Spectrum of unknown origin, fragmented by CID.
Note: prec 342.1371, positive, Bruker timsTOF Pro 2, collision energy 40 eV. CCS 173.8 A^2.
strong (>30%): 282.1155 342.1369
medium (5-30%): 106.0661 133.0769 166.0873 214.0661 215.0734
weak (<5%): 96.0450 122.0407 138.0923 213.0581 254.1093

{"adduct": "[M+H]+", "formula": "C17H16FN5O2", "smiles": "COC(=O)C1CCCN1c1ccc2nnc(-c3ccccc3F)n2n1", "name": "methyl 1-[3-(2-fluorophenyl)-[1,2,4]triazolo[4,3-b]pyridazin-6-yl]pyrrolidine-2-carboxylate"}
